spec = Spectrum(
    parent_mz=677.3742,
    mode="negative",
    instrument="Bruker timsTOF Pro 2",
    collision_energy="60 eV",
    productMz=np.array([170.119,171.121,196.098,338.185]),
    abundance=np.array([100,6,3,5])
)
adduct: [2M-H]-
neutral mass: 339.1907
formula: C15H25N5O4
fragments: 170.119 C9H16NO2-
rdbe: 6
groups: carboxylic acid; urea
smiles: c1(N(C)C)noc(CNC(=O)NC(C)C2CC(C(=O)O)C2(C)C)n1
